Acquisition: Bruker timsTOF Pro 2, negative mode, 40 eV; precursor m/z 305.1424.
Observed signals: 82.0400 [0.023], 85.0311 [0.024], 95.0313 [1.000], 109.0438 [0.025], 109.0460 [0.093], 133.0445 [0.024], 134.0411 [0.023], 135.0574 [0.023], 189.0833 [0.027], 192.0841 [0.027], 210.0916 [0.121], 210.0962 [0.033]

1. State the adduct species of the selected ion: [M-H]-
2. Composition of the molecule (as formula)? C15H19FN4O2
3. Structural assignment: Cn1cc(CN(CCCC(=O)O)Cc2ccc(F)cc2)nn1
